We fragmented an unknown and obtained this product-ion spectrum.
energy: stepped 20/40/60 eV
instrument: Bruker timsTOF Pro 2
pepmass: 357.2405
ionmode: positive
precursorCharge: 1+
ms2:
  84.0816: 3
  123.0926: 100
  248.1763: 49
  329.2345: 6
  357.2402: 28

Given [M+H]+, one obtains M = 357.2405 - 1.0073 = 356.2332 Da.
Mass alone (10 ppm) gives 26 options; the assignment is C19H28N6O, error +2.1 ppm, RDBE 9.
Reading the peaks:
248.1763 C14H22N3O+, loss of C5H7N3
123.0926 C7H11N2+, loss of C12H18N4O
Substructure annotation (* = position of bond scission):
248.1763 *CC1CCCN1C(=O)CCc1c(C)nn(C)c1C
123.0926 *Cc1c(C)nn(C)c1C
In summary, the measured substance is Cc1nn(C)c(C)c1CCC(=O)N1CCCC1Cn1cc(C2CC2)nn1, of composition C19H28N6O.
